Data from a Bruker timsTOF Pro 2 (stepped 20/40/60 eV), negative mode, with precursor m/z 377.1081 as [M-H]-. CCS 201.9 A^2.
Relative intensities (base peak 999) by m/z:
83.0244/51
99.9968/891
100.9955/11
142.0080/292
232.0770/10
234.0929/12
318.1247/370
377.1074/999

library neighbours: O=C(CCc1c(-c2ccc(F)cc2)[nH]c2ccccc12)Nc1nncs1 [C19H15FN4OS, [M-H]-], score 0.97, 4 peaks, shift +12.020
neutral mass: 378.1150
formula: C20H18N4O2S
fragments: 142.0080 C4H4N3OS-; 99.9968 C2H2N3S-
groups: amide; methoxy; benzene ring; indole
smiles: COc1ccc(-c2[nH]c3ccccc3c2CCC(=O)Nc2nncs2)cc1
